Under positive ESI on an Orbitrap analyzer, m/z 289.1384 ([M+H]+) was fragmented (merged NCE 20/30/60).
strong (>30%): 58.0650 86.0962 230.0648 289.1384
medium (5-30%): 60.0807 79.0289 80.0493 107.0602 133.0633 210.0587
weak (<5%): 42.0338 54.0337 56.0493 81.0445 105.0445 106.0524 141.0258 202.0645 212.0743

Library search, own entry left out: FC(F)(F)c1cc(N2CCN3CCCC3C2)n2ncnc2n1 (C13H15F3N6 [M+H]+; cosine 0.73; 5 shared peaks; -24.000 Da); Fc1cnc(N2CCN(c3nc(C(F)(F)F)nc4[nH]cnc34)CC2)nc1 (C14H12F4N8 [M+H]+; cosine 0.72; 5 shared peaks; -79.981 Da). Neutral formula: C11H15F3N6. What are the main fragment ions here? 230.0648 C8H7F3N5+, 212.0743 C8H8F2N5+, 210.0587 C8H6F2N5+, 86.0962 C5H12N+, 60.0807 C3H10N+, 58.0650 C3H8N+, 54.0337 C3H4N+. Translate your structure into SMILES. CCN(C)CCNc1ccc2nnc(C(F)(F)F)n2n1.
